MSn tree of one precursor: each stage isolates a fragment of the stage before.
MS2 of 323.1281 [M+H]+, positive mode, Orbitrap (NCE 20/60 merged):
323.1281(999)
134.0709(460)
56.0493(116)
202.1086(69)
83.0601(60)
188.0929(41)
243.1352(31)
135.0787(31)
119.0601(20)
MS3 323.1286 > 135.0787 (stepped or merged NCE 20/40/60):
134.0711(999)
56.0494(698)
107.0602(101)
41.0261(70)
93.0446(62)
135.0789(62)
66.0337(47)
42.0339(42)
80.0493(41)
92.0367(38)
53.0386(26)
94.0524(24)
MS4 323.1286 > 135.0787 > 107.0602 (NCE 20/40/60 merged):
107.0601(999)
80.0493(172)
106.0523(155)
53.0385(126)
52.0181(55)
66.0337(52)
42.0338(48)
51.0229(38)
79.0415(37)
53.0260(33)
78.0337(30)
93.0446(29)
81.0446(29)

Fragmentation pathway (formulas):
C13H19N6O2S+ -(C6H10N3O2S)-> C7H9N3+ -(CH2N)-> C6H7N2+
Q: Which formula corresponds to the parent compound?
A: C13H18N6O2S
Q: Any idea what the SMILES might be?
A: Cc1nccn1-c1ccc(N2CCN(S(C)(=O)=O)CC2)nn1
